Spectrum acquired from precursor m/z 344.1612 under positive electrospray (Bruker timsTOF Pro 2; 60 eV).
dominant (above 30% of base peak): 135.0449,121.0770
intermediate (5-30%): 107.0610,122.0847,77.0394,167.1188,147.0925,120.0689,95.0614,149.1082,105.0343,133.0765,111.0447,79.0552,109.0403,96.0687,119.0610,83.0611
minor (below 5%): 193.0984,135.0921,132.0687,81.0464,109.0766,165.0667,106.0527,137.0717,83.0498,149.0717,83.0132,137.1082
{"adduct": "[M+H]+", "fragments": "167.1188 C9H15N2O+; 147.0925 C9H11N2+; 135.0449 C8H7O2+; 122.0847 C7H10N2+; 121.0770 C7H9N2+; 120.0689 C7H8N2+; 107.0610 C6H7N2+; 77.0394 C6H5+", "formula": "C18H21N3O4", "rdbe": "10", "groups": "amide; benzene ring; imidazole", "smiles": "Cn1ccnc1C1OCCCC1C(=O)NCc1ccc2c(c1)OCO2"}
